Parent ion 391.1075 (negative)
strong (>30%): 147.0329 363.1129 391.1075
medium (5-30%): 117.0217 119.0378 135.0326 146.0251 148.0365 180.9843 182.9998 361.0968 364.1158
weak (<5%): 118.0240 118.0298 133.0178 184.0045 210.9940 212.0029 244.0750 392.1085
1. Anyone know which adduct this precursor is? [M-H]-
2. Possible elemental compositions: C17H20N4O5S (-1.7 ppm), C19H22FN2O2PS (+6.2 ppm), C16H21FO10 (+7.4 ppm), C18H18F2N4O2S (+7.5 ppm), C16H21N6O2PS (-9.3 ppm); 160 CHNOPSFCl formulas within 10 ppm
3. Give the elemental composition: C17H20N4O5S
4. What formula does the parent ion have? C17H19N4O5S-
5. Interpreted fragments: 363.1129 C16H19N4O4S-; 361.0968 C16H17N4O4S-; 146.0251 C8H4NO2-; 118.0298 C7H4NO-
6. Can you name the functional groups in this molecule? lactam; sulfonamide; benzene ring; morpholine; pyrazole
7. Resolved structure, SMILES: CCn1cc(C2CN(S(=O)(=O)c3ccc4c(c3)NC(=O)CO4)CCO2)cn1
8. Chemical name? 6-{[2-(1-ethyl-1H-pyrazol-4-yl)morpholin-4-yl]sulfonyl}-3,4-dihydro-2H-1,4-benzoxazin-3-one
9. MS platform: Bruker timsTOF Pro 2
10. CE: 40 eV
11. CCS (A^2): 190.3
